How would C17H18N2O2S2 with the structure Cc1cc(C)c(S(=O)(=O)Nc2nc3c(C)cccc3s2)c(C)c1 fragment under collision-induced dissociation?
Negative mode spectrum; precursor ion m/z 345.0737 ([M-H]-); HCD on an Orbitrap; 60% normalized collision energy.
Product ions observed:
# abundant, above 30% of base peak
162.0249
# less abundant, 5-30%
119.0859; 163.0327
# low abundance, below 5%
63.9618; 161.0171; 183.0475
